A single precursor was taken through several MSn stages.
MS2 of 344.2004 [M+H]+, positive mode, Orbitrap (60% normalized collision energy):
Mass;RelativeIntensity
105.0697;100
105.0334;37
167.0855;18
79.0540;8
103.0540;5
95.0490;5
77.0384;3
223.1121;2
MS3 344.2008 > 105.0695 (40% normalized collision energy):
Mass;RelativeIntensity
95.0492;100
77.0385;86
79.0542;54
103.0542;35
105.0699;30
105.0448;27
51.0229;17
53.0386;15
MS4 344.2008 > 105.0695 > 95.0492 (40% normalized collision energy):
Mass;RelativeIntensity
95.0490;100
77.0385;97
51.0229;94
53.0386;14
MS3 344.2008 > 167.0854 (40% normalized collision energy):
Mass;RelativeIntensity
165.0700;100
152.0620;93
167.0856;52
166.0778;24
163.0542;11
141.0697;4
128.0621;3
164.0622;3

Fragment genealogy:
C24H26NO+ -(C16H17NO)-> C8H9+
C24H26NO+ -(C11H15NO)-> C13H11+
FORMULA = C24H25NO
SMILES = CC(c1ccccc1)N1CCC1C(O)(c1ccccc1)c1ccccc1
